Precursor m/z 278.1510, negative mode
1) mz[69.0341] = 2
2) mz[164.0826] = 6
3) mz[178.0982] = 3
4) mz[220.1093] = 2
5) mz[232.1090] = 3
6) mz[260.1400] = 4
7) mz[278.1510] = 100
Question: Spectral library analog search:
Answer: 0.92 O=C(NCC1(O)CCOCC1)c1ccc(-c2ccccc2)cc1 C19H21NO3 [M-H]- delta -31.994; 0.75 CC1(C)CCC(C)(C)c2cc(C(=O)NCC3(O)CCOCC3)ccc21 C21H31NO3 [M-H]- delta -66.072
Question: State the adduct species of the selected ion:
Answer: [M-H]-
Question: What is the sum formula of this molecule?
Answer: C14H21N3O3
Question: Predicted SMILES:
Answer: CN(C)c1ccc(C(=O)NCC2(O)CCOCC2)cn1
Question: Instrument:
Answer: Orbitrap ID-X
Question: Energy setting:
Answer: 20% (normalized)
